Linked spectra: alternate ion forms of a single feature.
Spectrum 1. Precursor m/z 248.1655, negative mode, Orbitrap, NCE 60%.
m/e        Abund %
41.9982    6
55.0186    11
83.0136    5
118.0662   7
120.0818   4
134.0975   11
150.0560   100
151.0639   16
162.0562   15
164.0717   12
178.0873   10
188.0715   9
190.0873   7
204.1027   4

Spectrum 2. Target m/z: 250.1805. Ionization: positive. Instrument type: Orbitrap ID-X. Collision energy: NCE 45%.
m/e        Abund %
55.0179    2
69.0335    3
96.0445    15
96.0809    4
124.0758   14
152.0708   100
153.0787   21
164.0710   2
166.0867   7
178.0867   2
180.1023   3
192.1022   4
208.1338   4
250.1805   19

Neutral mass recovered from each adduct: 249.1728 from 248.1655 as [M-H]-, 249.1732 from 250.1805 as [M+H]+.
FORMULA	C15H23NO2
FRAGMENTS	from the [M-H]- precursor, 164.0717 C9H10NO2-; 162.0562 C9H8NO2-; 151.0639 C8H9NO2-; 150.0560 C8H8NO2-; 134.0975 C9H12N-
CLASS	Pyridines and derivatives / Methylpyridines
SMILES	c1(=O)c(C)c(O)[nH]c(CC=C(C)C)c1CCCC
